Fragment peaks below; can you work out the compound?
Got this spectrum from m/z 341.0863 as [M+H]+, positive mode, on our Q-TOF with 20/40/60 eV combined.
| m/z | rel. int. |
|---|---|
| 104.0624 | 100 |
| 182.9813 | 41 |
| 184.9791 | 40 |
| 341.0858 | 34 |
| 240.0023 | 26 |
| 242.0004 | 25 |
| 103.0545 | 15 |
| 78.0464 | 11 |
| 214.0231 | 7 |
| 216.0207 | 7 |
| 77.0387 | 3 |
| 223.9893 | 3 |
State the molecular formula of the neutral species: C15H21BrN2O2. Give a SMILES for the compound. CN(CCc1ccc(Br)cc1)C(=O)NCC1CCOC1.
